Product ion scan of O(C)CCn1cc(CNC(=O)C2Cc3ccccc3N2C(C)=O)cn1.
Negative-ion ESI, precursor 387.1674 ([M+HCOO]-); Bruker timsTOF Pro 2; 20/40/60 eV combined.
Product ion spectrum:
96.0576,3(C4H6N3-) 116.0501,19(C8H6N-) 125.0723,3(C6H9N2O-) 127.0867,4(C6H11N2O-) 144.0450,7(C9H6NO-) 299.1517,100(C16H19N4O2-)
341.1552,4 341.1618,12(C18H21N4O3-)
Ion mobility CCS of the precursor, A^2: 194.5
